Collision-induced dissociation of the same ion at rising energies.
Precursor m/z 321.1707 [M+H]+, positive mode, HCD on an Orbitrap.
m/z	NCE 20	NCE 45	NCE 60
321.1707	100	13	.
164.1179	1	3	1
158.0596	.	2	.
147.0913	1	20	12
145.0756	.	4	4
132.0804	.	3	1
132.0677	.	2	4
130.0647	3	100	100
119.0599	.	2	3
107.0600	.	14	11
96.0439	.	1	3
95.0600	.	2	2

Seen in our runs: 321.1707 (C19H21N4O+) tops the low-energy scan, 130.0647 (C9H8N+) tops the high-energy scan.
fragments: 147.0913 C9H11N2+, 130.0647 C9H8N+, 107.0600 C6H7N2+
formula: C19H20N4O
smiles: O=C(Cn1ccc2ccccc21)NC1CCN(c2ccccn2)C1
